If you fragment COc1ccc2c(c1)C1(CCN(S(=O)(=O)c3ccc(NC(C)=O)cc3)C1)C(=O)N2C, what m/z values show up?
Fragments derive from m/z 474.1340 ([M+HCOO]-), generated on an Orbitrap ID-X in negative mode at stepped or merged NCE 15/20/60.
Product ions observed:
S (over 30%): 133.0536, 149.0485, 428.1287
M (5 to 30%): 94.0300, 121.0536, 122.0250, 134.0251, 169.0206, 197.0155, 371.0946, 386.1185
W (up to 5%): 92.0508, 136.0407, 155.0050, 168.0127, 170.0284, 174.0563, 198.0233, 216.0906, 217.0985
